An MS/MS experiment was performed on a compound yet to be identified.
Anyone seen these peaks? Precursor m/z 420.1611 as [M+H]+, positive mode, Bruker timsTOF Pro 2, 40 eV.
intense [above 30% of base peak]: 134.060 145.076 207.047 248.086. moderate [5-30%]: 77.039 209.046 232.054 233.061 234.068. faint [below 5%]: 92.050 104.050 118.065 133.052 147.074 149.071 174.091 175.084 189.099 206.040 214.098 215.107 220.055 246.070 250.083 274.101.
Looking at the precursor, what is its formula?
C21H22N7OS+
Peaks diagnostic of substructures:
77.039 = phenyl
From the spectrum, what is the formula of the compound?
C21H21N7OS
Annotated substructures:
methoxy, thioether, benzene ring
Give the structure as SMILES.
C=CCn1c(SC(C)c2nnnn2-c2ccccc2)nnc1-c1ccc(OC)cc1
